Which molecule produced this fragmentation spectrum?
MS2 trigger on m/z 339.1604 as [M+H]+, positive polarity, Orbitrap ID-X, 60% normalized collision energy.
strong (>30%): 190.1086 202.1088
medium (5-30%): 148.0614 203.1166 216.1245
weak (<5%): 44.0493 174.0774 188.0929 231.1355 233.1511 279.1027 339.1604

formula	C14H22N6O2S
groups	aniline nitrogen; sulfonamide; pyrrolidine; pyrazole; pyrimidine
smiles	CCCS(=O)(=O)NCCn1ncc2c(N3CCCC3)ncnc21
